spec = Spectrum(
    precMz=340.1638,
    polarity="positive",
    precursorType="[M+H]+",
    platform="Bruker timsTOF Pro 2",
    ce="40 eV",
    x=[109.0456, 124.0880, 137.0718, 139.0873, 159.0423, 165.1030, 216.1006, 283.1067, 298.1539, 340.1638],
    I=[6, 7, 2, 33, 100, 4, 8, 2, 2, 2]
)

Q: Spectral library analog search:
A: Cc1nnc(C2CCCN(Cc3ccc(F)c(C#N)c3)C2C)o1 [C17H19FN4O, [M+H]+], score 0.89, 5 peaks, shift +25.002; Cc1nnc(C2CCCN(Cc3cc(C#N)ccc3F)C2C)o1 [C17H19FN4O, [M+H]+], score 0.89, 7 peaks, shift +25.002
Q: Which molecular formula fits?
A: C17H20F3N3O
Q: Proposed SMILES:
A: Cc1nnc(C2CCCN(Cc3ccccc3C(F)(F)F)C2C)o1
